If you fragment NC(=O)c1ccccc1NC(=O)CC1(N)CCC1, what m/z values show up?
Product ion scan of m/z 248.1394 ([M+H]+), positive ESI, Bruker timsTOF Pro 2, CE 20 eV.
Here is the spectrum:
1) m/z 214.0855 intensité 999
2) m/z 211.0856 intensité 276
3) m/z 162.0548 intensité 261
4) m/z 137.0733 intensité 303
5) m/z 120.0456 intensité 862
6) m/z 70.0654 intensité 199
Ion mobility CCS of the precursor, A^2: 174.9
